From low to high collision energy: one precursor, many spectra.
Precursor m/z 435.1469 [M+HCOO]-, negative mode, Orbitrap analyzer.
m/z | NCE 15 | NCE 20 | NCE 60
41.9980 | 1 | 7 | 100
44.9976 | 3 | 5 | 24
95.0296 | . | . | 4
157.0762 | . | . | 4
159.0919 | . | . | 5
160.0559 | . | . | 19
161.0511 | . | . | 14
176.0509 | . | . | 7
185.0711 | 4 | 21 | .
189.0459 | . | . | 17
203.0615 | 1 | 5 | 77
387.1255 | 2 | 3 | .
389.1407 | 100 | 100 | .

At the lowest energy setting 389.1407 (C22H18FN4O2-) is the base peak; at the highest, 41.9980 (CNO-) is.
What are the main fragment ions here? 389.1407 C22H18FN4O2-; 185.0711 C11H9N2O-; 161.0511 C9H6FN2-; 41.9980 CNO-. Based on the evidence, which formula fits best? C22H19FN4O2. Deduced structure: O=C(Cn1cnc(-c2ccc(F)cc2)cc1=O)NCCc1c[nH]c2ccccc12.
